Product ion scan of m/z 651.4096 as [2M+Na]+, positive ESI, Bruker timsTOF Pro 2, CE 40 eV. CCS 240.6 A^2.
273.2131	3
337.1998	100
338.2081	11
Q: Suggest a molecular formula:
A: C18H26N4O
Q: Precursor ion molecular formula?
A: C36H52N8NaO2+
